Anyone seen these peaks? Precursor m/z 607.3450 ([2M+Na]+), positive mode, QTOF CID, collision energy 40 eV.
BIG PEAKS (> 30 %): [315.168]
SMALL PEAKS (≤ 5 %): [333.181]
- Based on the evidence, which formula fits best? C16H24N2O3
- Label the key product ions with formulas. 315.168 C16H24N2NaO3+
